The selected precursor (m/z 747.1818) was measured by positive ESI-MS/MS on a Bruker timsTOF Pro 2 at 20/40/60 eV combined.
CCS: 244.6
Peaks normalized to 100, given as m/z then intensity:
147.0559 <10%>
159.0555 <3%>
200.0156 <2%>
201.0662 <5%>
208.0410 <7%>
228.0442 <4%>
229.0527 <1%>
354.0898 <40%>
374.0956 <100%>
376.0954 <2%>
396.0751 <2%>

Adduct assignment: [2M+H]+. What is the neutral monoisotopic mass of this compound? 373.0874. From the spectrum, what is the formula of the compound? C18H13F2N3O4. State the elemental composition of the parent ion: C36H27F4N6O8+. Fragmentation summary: 201.0662 C11H9N2O2+; 159.0555 C9H7N2O+. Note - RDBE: 13. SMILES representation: O=C(CCn1ncc(=O)c2ccccc21)Nc1ccc2c(c1)OC(F)(F)O2.
